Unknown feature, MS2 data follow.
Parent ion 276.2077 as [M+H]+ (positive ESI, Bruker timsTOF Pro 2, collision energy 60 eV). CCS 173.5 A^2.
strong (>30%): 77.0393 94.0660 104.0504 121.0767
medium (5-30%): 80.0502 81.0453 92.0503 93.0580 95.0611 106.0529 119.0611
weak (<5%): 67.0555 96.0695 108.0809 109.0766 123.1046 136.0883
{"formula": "C16H25N3O", "smiles": "CC1(C)C(C)(C)C1(C)C(=O)NC1CCc2[nH]cnc2C1"}
